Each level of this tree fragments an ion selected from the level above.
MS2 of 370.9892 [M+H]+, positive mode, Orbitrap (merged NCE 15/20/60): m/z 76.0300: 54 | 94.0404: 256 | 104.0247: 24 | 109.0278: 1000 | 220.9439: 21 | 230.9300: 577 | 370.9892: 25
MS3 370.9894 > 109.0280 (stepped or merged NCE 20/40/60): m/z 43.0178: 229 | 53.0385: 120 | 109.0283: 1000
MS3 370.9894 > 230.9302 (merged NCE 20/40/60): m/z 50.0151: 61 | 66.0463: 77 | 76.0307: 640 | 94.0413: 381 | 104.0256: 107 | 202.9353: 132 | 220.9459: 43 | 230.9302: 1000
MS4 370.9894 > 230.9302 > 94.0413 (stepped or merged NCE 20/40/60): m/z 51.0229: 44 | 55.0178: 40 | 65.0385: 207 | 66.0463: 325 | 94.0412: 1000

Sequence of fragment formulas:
C13H12IN2O3+ -(C7H7IN2O)-> C6H5O2+
C13H12IN2O3+ -(C6H8N2O2)-> C7H4IO+
formula: C13H11IN2O3
name: N'-(2-iodobenzoyl)-2-methyl-3-furohydrazide
smiles: Cc1occc1C(=O)NNC(=O)c1ccccc1I
